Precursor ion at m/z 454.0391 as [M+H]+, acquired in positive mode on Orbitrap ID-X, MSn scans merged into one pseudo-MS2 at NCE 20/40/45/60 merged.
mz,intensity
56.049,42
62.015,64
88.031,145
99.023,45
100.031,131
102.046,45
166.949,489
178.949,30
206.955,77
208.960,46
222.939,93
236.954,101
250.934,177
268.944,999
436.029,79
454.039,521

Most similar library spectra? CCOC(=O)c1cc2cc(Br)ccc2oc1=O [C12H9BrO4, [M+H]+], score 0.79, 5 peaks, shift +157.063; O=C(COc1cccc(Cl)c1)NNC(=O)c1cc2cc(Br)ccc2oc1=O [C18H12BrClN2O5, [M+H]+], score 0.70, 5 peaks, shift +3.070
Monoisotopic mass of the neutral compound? 453.0324
Give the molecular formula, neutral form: C21H16BrN3O4
Key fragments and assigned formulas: 436.029 C21H15BrN3O3+; 250.934 C10H4BrO3+; 222.939 C9H4BrO2+; 208.960 C9H6BrO+; 100.031 C8H4+
Inferred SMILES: c1cc(Br)cc2cc(C(=O)Nc3c(C)n(C)n(-c4ccccc4)c3=O)c(=O)oc12
